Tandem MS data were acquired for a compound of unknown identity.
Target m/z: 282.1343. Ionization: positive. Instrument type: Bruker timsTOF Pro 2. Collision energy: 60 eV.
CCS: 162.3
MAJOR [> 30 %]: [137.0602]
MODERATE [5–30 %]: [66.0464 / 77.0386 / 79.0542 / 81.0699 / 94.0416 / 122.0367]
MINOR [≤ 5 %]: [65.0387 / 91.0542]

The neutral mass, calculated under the [M+H]+ assumption, is 282.1343 - 1.0073 = 281.1270 Da.
Formula: C14H19NO5, +2.5 ppm, RDBE 6 (one of 16 candidates at 10 ppm).
Fragment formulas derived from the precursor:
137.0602 C8H9O2+, loss of C6H11NO3
122.0367 C7H6O2+, loss of C7H14NO3
94.0416 C6H6O+, loss of C8H14NO4
81.0699 C6H9+, loss of C8H11NO5
79.0542 C6H7+, loss of C8H13NO5
77.0386 C6H5+, loss of C8H15NO5
66.0464 C5H6+, loss of C9H14NO5
65.0387 C5H5+, loss of C9H15NO5
Bond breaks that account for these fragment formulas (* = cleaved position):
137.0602 *C(=O)c1oc(CC)cc1C
Structure: c1(CC)cc(C)c(C(=O)N2CCOC(CC(=O)O)C2)o1 (C14H19NO5).
